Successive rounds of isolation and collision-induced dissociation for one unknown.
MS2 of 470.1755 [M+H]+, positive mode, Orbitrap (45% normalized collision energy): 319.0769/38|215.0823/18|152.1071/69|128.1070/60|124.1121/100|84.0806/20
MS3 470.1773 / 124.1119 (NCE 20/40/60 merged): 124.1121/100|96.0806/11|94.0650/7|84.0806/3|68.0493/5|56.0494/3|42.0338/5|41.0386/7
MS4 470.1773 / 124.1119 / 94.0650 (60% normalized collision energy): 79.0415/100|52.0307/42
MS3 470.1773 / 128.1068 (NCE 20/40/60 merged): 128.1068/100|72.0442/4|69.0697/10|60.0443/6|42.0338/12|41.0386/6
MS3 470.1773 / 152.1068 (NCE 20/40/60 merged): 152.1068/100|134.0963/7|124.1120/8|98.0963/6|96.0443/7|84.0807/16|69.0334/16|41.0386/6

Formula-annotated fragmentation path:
C24H26ClFN5O2+, minus C16H12ClFN4O2 gives C8H14N+, minus C2H6 gives C6H8N+
C24H26ClFN5O2+, minus C15H12ClFN4O gives C9H14NO+
- Candidate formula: C24H25ClFN5O2
- Annotated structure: COc1cc2ncnc(Nc3ccc(F)c(Cl)c3)c2cc1NC(=O)C=CCN1CCCCC1
- Compound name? Dacomitinib
